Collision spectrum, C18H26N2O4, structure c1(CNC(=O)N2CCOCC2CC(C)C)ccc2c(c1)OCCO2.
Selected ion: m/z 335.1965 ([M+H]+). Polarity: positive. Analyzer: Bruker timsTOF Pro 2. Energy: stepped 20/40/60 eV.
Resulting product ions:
335.197  15 C18H27N2O4+, 199.145  4 C10H19N2O2+, 170.118  37 C9H16NO2+, 149.061  100 C9H9O2+, 144.139  8 C8H18NO+, 131.050  2 C9H7O+, 123.045  12 C7H7O2+, 121.066  6 C8H9O+, 114.056  12 C5H8NO2+, 105.034  4 C7H5O+, 93.071  2 C7H9+, 91.055  2 C7H7+, 83.086  5 C6H11+, 77.040  6 C6H5+
